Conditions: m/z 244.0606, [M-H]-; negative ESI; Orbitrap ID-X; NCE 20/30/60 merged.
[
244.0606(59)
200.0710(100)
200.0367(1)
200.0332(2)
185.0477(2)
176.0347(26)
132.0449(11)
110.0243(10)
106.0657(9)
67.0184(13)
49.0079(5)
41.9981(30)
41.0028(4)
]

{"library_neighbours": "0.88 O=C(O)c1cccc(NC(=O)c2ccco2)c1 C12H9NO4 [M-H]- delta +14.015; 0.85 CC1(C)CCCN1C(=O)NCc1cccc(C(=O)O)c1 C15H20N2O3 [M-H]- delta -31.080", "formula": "C13H11NO4", "fragments": "200.0710 C12H10NO2-; 176.0347 C9H6NO3-; 132.0449 C8H6NO-; 67.0184 C4H3O-; 41.9981 CNO-", "diagnostic_ions": "41.9981 = cyanate", "smiles": "Cc1ccc(C(=O)O)cc1NC(=O)c1ccco1"}
